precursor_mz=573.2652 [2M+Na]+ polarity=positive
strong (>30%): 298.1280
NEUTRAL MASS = 275.1382
FORMULA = C13H17N5O2
PRECURSOR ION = C26H34N10NaO4+
INSTRUMENT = Bruker timsTOF Pro 2
COLLISION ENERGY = 40 eV
CCS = 230.5
